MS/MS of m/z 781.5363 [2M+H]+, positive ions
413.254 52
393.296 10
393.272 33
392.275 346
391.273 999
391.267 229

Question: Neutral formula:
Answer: C21H34N4O3
Question: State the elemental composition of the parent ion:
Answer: C42H69N8O6+
Question: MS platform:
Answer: Bruker timsTOF Pro 2
Question: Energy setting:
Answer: 20 eV
Question: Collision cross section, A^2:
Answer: 287.4
